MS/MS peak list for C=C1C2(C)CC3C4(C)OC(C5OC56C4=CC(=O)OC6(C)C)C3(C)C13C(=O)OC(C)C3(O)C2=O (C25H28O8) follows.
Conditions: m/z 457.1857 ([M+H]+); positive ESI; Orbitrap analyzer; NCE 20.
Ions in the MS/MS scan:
179.0701,15 C10H11O3+
261.1122,36 C15H17O4+
379.1531,18 C23H23O5+
393.1716,25 C24H25O5+
395.1865,28 C24H27O5+
411.1814,31 C24H27O6+
421.1654,22 C25H25O6+
439.1759,100 C25H27O7+
457.1872,17 C25H29O8+
